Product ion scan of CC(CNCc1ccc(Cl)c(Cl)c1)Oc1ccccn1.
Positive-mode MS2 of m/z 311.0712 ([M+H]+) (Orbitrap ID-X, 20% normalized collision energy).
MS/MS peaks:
abundant: 216.0343 [C10H12Cl2N+]
less abundant: 158.9764 [C7H5Cl2+] 187.0078 [C9H9Cl2+]
